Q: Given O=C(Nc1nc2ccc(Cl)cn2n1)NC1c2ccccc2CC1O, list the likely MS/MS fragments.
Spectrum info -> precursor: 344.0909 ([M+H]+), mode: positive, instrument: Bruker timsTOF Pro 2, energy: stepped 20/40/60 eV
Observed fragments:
BIG PEAKS [over 30%] | 212.034 [C7H7ClN5O+]; 195.007 [C7H4ClN4O+]; 169.028; 133.065 [C9H9O+]
MID-SIZE PEAKS [5 to 30%] | 115.055 [C9H7+]; 105.070 [C8H9+]; 79.055 [C6H7+]
